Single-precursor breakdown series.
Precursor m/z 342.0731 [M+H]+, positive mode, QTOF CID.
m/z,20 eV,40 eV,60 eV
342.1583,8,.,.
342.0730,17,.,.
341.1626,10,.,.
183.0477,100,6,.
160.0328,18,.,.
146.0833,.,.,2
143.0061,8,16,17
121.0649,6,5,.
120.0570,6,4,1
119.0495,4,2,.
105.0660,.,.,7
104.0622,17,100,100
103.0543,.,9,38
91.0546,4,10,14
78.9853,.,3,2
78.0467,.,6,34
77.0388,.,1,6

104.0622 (C8H8+) becomes the base peak at high energy, while 183.0477 (C9H11O2S+) holds that role at low energy.
Main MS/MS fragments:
183.0477 C9H11O2S+, 160.0328 C7H8ClFN+, 143.0061 C7H5ClF+, 104.0622 C8H8+, 103.0543 C8H7+, 91.0546 C7H7+, 78.0467 C6H6+
Composition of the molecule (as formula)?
C16H17ClFNO2S
Which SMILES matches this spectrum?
CS(=O)(=O)CC(NCc1cccc(Cl)c1F)c1ccccc1
